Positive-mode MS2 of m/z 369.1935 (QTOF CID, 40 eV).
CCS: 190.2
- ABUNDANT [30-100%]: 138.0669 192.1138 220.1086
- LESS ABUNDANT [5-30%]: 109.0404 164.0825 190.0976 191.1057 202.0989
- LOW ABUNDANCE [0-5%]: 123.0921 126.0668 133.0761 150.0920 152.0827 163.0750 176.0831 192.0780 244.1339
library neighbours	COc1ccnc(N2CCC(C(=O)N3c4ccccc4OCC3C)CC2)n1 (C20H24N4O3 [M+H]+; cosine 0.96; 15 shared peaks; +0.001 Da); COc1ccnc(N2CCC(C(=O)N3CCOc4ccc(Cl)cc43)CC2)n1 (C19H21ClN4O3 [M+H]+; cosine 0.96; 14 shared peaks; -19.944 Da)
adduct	[M+H]+
candidate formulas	C15H27F3N4OS (+1.2 ppm), C20H24N4O3 (+3.8 ppm), C17H25F5N2O (-6.7 ppm), C13H29FN6OS2 (+9.2 ppm); 57 CHNOPSFCl formulas within 10 ppm
formula	C20H24N4O3
fragments	220.1086 C11H14N3O2+, 192.1138 C10H14N3O+, 164.0825 C8H10N3O+, 138.0669 C6H8N3O+, 109.0404 C5H5N2O+
smiles	COc1ccnc(N2CCC(C(=O)N3CCOc4cc(C)ccc43)CC2)n1
